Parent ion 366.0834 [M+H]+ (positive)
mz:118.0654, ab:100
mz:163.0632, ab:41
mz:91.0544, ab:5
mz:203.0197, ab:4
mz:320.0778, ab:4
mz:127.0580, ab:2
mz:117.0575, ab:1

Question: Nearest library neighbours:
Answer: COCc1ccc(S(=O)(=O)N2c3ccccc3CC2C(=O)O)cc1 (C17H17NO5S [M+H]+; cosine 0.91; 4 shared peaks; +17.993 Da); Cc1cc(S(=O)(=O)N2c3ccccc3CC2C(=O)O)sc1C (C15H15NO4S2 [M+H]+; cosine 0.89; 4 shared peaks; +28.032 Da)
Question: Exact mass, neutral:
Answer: 365.0756
Question: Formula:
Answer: C17H19NO4S2
Question: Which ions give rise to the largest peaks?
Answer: 203.0197 C8H11O2S2+, 118.0654 C8H8N+, 91.0544 C7H7+
Question: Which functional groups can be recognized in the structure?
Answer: carboxylic acid; aniline nitrogen; sulfonamide; benzene ring; thiophene
Question: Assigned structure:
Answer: CC(C)(C)c1ccc(S(=O)(=O)N2c3ccccc3CC2C(=O)O)s1
Question: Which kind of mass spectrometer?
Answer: Bruker timsTOF Pro 2
Question: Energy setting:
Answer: 20/40/60 eV combined
Question: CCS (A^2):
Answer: 178.4
